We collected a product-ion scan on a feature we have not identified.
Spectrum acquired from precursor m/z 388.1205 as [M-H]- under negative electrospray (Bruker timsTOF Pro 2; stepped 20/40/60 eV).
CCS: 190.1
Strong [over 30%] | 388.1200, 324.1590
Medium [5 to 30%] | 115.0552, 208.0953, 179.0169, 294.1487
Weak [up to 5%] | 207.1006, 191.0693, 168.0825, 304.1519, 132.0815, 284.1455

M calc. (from [M-H]-): 388.1205 + 1.0073 = 389.1278 Da
formula_candidates=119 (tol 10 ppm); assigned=C18H22F3NO3S; error=+1.4 ppm; rdbe=7
Peak-by-peak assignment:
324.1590 C18H21F3NO-, loss of sulfur dioxide (O2S)
294.1487 C17H19F3N-, loss of CH2O3S
208.0953 C9H13F3NO-, loss of C9H8O2S
179.0169 C9H7O2S-, loss of C9H14F3NO
115.0552 C9H7-, loss of C9H14F3NO3S
Substructure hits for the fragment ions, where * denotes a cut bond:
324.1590 *Cc1ccccc1C(C*)NC(=O)CC1CCC(C(F)(F)F)CC1
208.0953 *NC(=O)CC1CCC(C(F)(F)F)CC1
179.0169 *C1CS(=O)(=O)Cc2ccccc21
Correct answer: O=C(CC1CCC(C(F)(F)F)CC1)NC1CS(=O)(=O)Cc2ccccc21 with formula C18H22F3NO3S
Stereoisomers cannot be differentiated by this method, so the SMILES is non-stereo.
